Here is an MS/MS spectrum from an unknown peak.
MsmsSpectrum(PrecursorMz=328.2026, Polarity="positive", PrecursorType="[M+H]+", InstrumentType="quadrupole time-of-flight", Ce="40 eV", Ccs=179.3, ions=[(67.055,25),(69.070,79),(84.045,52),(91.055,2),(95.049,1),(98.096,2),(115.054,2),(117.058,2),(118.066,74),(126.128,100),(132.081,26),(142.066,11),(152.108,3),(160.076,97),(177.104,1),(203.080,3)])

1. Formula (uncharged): C19H25N3O2
2. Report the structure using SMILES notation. O=C1CC(CNC(=O)N(C2CCCC2)C2CC2)c2ccccc2N1
